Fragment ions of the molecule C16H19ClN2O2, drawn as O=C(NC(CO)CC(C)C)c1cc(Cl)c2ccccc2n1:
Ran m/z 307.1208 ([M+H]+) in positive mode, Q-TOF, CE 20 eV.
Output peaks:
strong (>30%): 83.086 100.112 208.016 289.111 307.121
medium (5-30%): 162.011 189.022 190.006 207.032 209.026
Collision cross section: 175.7
